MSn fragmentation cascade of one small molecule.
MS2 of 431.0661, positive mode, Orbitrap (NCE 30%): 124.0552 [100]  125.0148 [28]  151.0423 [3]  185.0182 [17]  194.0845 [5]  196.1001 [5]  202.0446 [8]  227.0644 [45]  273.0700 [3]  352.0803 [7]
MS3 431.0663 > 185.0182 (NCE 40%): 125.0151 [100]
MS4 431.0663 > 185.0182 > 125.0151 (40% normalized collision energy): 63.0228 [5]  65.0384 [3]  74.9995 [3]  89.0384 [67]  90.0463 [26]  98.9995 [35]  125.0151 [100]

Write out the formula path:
C18H21ClFN2O3S2+ -(C11H15ClO2S)-> C7H6FN2OS+ -(C2H4S)-> C5H2FN2O+
Adduct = [M+H]+
Formula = C18H20ClFN2O3S2
Smiles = CS(=O)(=O)N(CC(=O)NCCSCc1cccc(Cl)c1)c1ccc(F)cc1
Name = N-{2-[(3-chlorobenzyl)sulfanyl]ethyl}-2-[4-fluoro(methylsulfonyl)anilino]acetamide
